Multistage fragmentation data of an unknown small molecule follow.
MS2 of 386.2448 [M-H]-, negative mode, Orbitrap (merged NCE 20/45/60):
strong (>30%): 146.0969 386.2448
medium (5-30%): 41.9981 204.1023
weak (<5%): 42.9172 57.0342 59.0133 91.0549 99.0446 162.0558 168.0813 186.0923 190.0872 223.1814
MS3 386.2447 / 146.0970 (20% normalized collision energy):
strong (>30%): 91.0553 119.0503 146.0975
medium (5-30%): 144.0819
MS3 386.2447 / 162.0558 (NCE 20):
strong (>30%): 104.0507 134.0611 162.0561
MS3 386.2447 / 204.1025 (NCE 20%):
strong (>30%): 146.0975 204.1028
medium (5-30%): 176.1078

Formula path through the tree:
C22H32N3O3-, minus C12H20N2O3 gives C10H12N-
C22H32N3O3-, minus C13H24N2O gives C9H8NO2-
C22H32N3O3-, minus C10H18N2O gives C12H14NO2-
Formula	C22H33N3O3
Smiles	CC1OCC(=O)N(Cc2ccccc2)C1C(=O)NC1CC(C)(C)NC(C)(C)C1
